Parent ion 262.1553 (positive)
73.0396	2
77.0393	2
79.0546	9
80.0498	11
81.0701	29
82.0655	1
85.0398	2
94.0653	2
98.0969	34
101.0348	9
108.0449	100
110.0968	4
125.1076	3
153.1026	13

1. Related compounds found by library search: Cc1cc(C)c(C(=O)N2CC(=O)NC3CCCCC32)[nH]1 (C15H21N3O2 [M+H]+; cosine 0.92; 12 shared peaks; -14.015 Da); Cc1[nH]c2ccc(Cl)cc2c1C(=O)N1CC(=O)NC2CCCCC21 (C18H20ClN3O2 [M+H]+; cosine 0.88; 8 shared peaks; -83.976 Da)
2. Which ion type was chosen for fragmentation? [M+H]+
3. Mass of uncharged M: 261.1477
4. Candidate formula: C14H19N3O2
5. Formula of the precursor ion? C14H20N3O2+
6. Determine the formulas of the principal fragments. 153.1026 C8H13N2O+, 110.0968 C7H12N+, 108.0449 C6H6NO+, 101.0348 C3H5N2O2+, 98.0969 C6H12N+, 81.0701 C6H9+, 80.0498 C5H6N+, 79.0546 C6H7+
7. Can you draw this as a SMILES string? C12CCCCC1N(C(=O)c1cccn1C)CC(=O)N2
8. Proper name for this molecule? 4-(1-methyl-1H-pyrrole-2-carbonyl)-decahydroquinoxalin-2-one
9. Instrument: Bruker timsTOF Pro 2
10. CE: 40 eV
11. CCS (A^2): 160.8
